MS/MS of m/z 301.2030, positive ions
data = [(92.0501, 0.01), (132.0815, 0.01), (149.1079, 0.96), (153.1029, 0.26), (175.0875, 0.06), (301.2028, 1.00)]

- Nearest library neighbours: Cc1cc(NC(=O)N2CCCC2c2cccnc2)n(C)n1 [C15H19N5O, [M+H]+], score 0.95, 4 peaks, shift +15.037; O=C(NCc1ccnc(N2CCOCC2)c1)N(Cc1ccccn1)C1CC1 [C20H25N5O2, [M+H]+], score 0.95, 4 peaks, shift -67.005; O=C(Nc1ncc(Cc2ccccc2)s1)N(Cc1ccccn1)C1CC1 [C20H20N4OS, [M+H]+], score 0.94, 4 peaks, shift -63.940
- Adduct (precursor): [M+H]+
- Candidate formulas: C17H24N4O (+2.4 ppm), C12H24F4N4 (+6.7 ppm), C16H28O5 (+6.8 ppm), C10H21FN10 (+7.5 ppm); 11 CHNOPSFCl formulas within 10 ppm
- So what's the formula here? C17H24N4O
- Exercise: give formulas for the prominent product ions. 175.0875 C10H11N2O+; 153.1029 C8H13N2O+; 149.1079 C9H13N2+
- Putative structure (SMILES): N1CCC2(CC1)CC2NC(=O)N(Cc1ccccn1)C1CC1
- Name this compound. 3-{6-azaspiro[2.5]octan-1-yl}-1-cyclopropyl-1-[(pyridin-2-yl)methyl]urea
- Which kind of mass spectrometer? Bruker timsTOF Pro 2
- Energy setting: 20 eV
- CCS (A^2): 170.0
